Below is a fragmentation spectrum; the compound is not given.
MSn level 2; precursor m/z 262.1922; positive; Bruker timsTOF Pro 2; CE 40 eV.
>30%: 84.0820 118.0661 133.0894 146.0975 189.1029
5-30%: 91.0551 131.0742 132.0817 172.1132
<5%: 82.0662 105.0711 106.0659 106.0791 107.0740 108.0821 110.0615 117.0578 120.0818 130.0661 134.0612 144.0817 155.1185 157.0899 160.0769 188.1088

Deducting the [M+H]+ adduct from the precursor gives 262.1922 - 1.0073 = 261.1849 Da.
Exam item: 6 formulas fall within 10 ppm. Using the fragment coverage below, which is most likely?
C12H24FN3O2 -1.3 ppm, 2%
C15H23N3O +3.1 ppm, 84%
C8H20FN9 +9.0 ppm, 37%
Checked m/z 188.1088 again - fits C12H14NO+ under C15H23N3O, nothing fits under C8H20FN9.
Best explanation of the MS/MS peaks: C15H23N3O (+3.1 ppm, RDBE 6).
Fragment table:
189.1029 C11H13N2O+, loss of C4H11N
146.0975 C10H12N+, loss of C5H12N2O
133.0894 C9H11N+, loss of C6H13N2O
132.0817 C9H10N+, loss of C6H14N2O
131.0742 C9H9N+, loss of C6H15N2O
118.0661 C8H8N+, loss of C7H16N2O
84.0820 C5H10N+, loss of C10H14N2O; tetrahydropyridinium (piperidine type)
Fragment-to-structure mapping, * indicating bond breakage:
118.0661 *C(*)Nc1ccc(C)cc1
84.0820 *C1CCN(*)CC1
Assigned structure CCNC(=O)N1CCC(Nc2ccc(C)cc2)CC1; molecular formula C15H23N3O.
